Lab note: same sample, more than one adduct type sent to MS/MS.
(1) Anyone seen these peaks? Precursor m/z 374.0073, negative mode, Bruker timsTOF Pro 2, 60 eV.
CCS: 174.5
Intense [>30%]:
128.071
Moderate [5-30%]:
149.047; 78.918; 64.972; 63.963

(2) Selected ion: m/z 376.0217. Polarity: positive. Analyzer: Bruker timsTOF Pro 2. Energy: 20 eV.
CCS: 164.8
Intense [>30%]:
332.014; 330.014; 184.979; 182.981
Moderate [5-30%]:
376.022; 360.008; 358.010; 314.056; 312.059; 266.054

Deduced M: 375.0146 from 374.0073 as [M-H]-; 375.0144 from 376.0217 as [M+H]+.
FORMULA: C14H18BrNO4S
FRAGMENTS: from the [M+H]+ precursor, 358.010 C14H17BrNO3S+; 330.014 C13H17BrNO2S+; 182.981 C8H8Br+
SMILES: O=C(O)C1CCN(S(=O)(=O)CCc2ccccc2Br)CC1
